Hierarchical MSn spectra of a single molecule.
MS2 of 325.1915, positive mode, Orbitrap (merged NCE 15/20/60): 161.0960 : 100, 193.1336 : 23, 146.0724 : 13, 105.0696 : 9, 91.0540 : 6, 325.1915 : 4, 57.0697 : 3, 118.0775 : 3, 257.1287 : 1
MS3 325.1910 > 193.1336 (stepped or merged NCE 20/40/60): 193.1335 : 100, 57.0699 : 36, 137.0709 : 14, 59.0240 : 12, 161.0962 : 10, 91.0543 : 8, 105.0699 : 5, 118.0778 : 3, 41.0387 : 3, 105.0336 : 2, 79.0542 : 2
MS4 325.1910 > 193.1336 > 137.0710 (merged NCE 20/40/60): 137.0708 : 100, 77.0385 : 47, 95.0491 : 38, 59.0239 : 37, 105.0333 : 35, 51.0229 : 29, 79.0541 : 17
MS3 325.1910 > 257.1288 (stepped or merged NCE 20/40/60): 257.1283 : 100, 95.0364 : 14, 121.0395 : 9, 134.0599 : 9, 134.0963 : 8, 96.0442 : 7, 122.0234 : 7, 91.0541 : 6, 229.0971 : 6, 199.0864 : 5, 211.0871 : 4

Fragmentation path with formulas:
C20H25N2O2+ -(C9H8O)-> C11H17N2O+ -(C4H8)-> C7H9N2O+
Adduct: [M+H]+
Formula: C20H24N2O2
Smiles: CC(C)(C)c1ccc(C(=O)NNC(=O)CCc2ccccc2)cc1
